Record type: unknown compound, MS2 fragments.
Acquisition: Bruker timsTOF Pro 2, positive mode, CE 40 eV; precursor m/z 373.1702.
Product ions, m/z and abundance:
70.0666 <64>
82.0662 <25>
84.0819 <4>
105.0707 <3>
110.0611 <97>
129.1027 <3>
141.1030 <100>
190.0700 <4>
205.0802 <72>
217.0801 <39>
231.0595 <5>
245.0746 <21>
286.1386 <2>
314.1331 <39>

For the [M+H]+ case the neutral comes to 373.1702 - 1.0073 = 372.1629 Da.
Accurate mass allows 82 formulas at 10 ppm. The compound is C19H24N4O2S (+2.5 ppm, 10 rings plus double bonds).
Key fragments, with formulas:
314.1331 C17H20N3OS+, loss of C2H5NO
217.0801 C12H13N2S+, loss of C7H12N2O2
205.0802 C11H13N2S+, loss of C8H12N2O2
141.1030 C7H13N2O+, loss of C12H12N2OS
110.0611 C6H8NO+, loss of C13H17N3OS
82.0662 C5H8N+, loss of C14H17N3O2S
70.0666 C4H8N+, loss of C15H17N3O2S; pyrrolinium (proline/pyrrolidine immonium)
Fragment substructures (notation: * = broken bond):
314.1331 *C1CCCN1CC(=O)Nc1ncc(Cc2cccc(C)c2)s1
205.0802 *Nc1ncc(Cc2cccc(C)c2)s1
141.1030 *CN1CCCC1C(=O)NC
82.0662 *CN1CCCC1*
Record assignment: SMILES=CNC(=O)C1CCCN1CC(=O)Nc1ncc(Cc2cccc(C)c2)s1; formula=C19H24N4O2S
